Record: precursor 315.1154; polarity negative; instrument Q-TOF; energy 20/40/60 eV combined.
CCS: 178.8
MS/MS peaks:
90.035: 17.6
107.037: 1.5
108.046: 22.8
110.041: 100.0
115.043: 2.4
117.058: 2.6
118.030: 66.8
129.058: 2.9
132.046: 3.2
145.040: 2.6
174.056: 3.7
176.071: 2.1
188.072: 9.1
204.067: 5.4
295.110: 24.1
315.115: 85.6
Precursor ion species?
[M-H]-
Label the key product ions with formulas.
295.110 C17H15N2O3-, 118.030 C7H4NO-, 110.041 C6H5FN-
What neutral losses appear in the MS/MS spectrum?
FH (hydrogen fluoride) to 295.110
Proposed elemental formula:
C17H17FN2O3
Report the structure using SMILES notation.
COC(=O)c1ccc(C)c(NCC(=O)Nc2ccccc2F)c1
